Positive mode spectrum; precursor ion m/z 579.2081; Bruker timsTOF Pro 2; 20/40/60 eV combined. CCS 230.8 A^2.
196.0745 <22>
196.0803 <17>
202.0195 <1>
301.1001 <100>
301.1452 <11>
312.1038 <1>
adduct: [2M+Na]+
formula: C14H18N2O2S
rdbe: 7
groups: amide; furan; thiazole
smiles: Cc1csc(C(CC)NC(=O)c2c(C)coc2C)n1
